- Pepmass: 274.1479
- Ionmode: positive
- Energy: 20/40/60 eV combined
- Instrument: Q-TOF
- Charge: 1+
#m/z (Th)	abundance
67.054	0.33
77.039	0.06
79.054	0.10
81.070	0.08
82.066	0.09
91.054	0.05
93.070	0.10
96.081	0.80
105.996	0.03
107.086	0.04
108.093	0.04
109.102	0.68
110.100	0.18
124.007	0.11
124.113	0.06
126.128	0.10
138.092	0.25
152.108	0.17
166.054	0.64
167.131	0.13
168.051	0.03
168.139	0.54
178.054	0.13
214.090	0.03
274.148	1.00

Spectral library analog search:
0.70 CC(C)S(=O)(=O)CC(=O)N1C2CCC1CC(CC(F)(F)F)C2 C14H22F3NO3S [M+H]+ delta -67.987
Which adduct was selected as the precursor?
[M+H]+
Predicted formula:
C13H23NO3S
Key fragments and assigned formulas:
166.054 C5H12NO3S+; 109.102 C8H13+; 96.081 C6H10N+
Substructure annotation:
amide, sulfone, piperidine
What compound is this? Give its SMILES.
CC(C)S(=O)(=O)CC(=O)N1CCCC2CCCC21
Name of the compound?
1-{octahydro-1H-cyclopenta[b]pyridin-1-yl}-2-(propane-2-sulfonyl)ethan-1-one
